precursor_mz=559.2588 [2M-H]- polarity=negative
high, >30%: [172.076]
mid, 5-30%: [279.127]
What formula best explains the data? C16H16N4O. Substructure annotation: phenol; aniline nitrogen; benzene ring. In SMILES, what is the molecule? n1c(-c2cccc(NCc3cccc(O)c3)c2)n[nH]c1C. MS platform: Bruker timsTOF Pro 2. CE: 60 eV. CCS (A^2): 227.2.
